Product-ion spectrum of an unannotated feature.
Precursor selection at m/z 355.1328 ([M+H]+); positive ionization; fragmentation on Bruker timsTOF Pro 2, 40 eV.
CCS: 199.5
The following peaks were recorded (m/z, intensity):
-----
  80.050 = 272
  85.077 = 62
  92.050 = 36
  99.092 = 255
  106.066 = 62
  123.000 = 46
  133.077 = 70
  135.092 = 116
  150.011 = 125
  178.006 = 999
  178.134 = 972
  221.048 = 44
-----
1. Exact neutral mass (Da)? 354.1247
2. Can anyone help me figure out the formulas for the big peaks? 178.134 C10H16N3+, 178.006 C9H5ClNO+, 150.011 C8H5ClN+, 99.092 C5H11N2+, 80.050 C5H6N+
3. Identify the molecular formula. C19H19ClN4O
4. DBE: 12
5. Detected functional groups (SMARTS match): amide, tertiary amine, benzene ring, pyridine, indole, piperazine, aryl chloride
6. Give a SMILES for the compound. O=C(c1cc2cc(Cl)ccc2[nH]1)N1CCN(Cc2ccncc2)CC1
